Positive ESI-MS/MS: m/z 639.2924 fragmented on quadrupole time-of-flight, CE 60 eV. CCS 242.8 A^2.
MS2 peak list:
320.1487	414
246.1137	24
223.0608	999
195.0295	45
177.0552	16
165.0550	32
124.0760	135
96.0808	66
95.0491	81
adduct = [2M+H]+
neutral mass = 319.1420
formula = C17H21NO5
fragments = 320.1487 C17H22NO5+, 223.0608 C11H11O5+, 124.0760 C7H10NO+
smiles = C=C1CCN(C(=O)c2ccc(OCC(=O)O)c(OCC)c2)CC1
name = 2-[2-ethoxy-4-(4-methylidenepiperidine-1-carbonyl)phenoxy]acetic acid
